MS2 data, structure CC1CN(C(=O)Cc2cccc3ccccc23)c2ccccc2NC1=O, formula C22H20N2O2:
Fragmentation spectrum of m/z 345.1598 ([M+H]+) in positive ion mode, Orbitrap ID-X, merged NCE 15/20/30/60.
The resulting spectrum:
69.0332 19
94.0648 2
119.0489 2
119.0601 2
121.0758 23
131.0602 3
141.0697 57
159.0915 16
177.1022 100
259.1230 8
327.1491 4
345.1596 19
